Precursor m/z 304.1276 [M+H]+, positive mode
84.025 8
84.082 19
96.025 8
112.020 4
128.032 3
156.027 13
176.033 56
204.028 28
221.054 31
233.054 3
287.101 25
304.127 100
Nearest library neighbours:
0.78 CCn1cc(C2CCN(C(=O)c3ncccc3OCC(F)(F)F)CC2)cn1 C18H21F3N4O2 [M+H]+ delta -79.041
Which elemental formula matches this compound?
C13H16F3N3O2
Precursor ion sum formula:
C13H17F3N3O2+
Peak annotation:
221.054 C8H8F3N2O2+; 204.028 C8H5F3NO2+; 176.033 C7H5F3NO+
Fingerprint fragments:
84.082 = tetrahydropyridinium (piperidine type)
SMILES:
C(=O)(c1ncccc1OCC(F)(F)F)N1CCC(N)CC1
Instrument:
Bruker timsTOF Pro 2
CE:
20/40/60 eV combined
Collision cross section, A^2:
163.5
